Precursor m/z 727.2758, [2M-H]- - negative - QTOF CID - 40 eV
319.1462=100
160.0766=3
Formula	C21H20N2O4
Precursor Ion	C42H39N4O8-
Fragments	319.1462 C20H19N2O2-, 160.0766 C10H10NO-
Rdbe	13
Smiles	O=C1CCCc2cc(C(=O)N3CCc4ccccc4C3C(=O)O)ccc2N1
